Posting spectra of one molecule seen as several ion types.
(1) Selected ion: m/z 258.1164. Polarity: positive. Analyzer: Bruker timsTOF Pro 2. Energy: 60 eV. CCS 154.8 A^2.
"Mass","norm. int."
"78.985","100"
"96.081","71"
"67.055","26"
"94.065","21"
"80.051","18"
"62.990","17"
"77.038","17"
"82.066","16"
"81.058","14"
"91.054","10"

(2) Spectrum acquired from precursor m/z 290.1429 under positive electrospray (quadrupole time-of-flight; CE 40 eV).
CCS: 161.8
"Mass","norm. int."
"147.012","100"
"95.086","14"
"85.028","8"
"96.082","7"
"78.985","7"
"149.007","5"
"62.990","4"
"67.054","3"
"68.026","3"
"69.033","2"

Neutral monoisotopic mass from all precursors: 289.1353 from 258.1164 as [M+H-CH3OH]+; 289.1356 from 290.1429 as [M+H]+.
Question: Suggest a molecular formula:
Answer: C13H23NO4S
Question: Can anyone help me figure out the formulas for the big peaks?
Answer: from the [M+H]+ precursor, 147.012 C5H7O3S+, 96.082 C6H10N+, 95.086 C7H11+, 78.985 CH3O2S+, 62.990 CH3OS+
Question: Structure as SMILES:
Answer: COC1CCN(C(=O)C2(S(C)(=O)=O)CC2)CC1(C)C
